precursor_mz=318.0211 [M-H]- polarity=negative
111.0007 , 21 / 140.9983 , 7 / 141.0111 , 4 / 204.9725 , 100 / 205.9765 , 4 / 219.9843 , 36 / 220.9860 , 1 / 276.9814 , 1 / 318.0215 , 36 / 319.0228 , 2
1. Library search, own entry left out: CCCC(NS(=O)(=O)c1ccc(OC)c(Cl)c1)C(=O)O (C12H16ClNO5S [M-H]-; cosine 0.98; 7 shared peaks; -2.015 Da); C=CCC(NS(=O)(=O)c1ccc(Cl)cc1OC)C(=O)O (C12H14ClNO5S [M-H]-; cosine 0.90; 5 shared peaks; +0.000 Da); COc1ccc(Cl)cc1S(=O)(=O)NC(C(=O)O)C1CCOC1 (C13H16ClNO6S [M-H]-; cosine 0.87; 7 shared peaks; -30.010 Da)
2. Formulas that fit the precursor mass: C12H14ClNO5S (+0.8 ppm), C11H12ClFN3O3P (-1.6 ppm), C11H11F2N3O2S2 (+7.2 ppm), C12H15Cl2N3OS (-9.1 ppm); 82 CHNOPSFCl formulas within 10 ppm
3. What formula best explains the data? C12H14ClNO5S
4. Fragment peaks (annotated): 219.9843 C7H7ClNO3S-, 204.9725 C7H6ClO3S-, 141.0111 C7H6ClO-, 111.0007 C6H4Cl-
5. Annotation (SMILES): C=CCC(NS(=O)(=O)c1ccc(OC)c(Cl)c1)C(=O)O
6. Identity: 2-(3-chloro-4-methoxybenzenesulfonamido)pent-4-enoic acid
7. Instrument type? Bruker timsTOF Pro 2
8. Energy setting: 20/40/60 eV combined
9. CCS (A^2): 169.5
